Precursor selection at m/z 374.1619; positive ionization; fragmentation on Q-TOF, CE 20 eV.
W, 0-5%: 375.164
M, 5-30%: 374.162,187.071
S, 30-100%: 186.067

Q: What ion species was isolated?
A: [M+H]+
Q: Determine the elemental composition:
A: C21H19N5O2
Q: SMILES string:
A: Cc1nnc(-c2ccc(C(=O)N3CCC4(C3)C(=O)Nc3ccccc34)cc2)[nH]1
